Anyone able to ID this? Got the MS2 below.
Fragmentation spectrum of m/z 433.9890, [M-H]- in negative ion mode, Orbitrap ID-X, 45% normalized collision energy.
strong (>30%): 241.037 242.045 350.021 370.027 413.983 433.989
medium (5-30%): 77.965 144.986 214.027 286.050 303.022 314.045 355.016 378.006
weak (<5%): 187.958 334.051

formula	C19H11ClFNO6S
groups	phenol; aniline nitrogen; sulfonamide; benzene ring; aryl fluoride; aryl chloride
smiles	o1c2cccc(O)c2c(=O)c2c(O)cc(NS(=O)(=O)c3cccc(Cl)c3F)cc12
name	PGAM1-IN-1
